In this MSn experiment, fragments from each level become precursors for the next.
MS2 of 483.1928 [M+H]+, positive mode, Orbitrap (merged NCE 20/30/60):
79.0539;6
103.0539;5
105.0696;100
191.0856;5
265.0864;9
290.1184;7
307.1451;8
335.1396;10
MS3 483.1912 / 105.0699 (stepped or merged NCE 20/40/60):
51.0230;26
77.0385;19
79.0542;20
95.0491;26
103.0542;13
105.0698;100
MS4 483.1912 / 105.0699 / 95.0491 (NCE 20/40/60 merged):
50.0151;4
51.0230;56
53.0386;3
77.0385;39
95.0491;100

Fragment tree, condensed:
C29H27N2O5+, minus C21H18N2O5 gives C8H9+
1. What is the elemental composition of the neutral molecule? C29H26N2O5
2. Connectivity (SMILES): Cc1noc(-c2ccc(-c3ccc(C4(C(=O)O)CC4)cc3)cc2)c1NC(=O)OC(C)c1ccccc1
